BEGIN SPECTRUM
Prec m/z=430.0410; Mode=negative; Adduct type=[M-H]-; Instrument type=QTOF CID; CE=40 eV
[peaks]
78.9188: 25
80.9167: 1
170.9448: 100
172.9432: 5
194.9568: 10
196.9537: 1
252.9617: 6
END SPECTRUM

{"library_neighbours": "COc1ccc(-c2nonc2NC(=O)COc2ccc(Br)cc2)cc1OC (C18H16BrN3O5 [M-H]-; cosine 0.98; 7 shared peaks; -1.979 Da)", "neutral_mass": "431.0481", "formula": "C19H18BrN3O4", "precursor_ion": "C19H17BrN3O4-", "fragments": "170.9448 C6H4BrO-, 78.9188 Br-", "smiles": "CC(C)Oc1ccc(-c2nonc2NC(=O)COc2ccc(Br)cc2)cc1"}
